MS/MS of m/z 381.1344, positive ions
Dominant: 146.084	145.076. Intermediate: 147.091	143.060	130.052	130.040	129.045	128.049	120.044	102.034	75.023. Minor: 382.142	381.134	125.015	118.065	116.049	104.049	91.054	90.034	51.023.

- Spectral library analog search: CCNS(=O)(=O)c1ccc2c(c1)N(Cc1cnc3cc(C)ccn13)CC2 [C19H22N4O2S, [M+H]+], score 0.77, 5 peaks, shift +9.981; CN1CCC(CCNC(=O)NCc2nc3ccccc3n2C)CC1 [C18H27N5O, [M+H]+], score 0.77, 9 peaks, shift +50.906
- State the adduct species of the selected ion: [M]+
- Formulas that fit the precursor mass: C20H20ClN5O (-1.8 ppm), C16H26F2NO3PS (+2.7 ppm), C21H15N7O (+3.0 ppm); 57 CHNOPSFCl formulas within 5 ppm
- Top-ranked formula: C20H20ClN5O
- Assigned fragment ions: 147.091 C9H11N2+; 146.084 C9H10N2+; 145.076 C9H9N2+; 130.052 C8H6N2+; 129.045 C8H5N2+
- Diagnostic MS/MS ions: 91.054 = benzyl/tropylium
- Sum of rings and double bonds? 13
- Annotation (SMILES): CN(C)c1ccc(C=NNC(=O)c2ccn(Cc3ccc(Cl)cc3)n2)cc1
- MS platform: Orbitrap ID-X, MSn scans merged into one pseudo-MS2
- Energy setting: stepped or merged NCE 20/30/40/60
